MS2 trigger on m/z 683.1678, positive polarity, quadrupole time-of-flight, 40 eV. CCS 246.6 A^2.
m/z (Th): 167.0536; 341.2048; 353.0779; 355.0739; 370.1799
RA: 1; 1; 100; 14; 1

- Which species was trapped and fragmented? [2M+Na]+
- Suggest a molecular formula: C16H15ClN4O2
- Ion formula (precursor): C32H30Cl2N8NaO4+
- Canonical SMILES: NC(=O)c1nccnc1C(=O)NCC1(c2ccccc2Cl)CC1
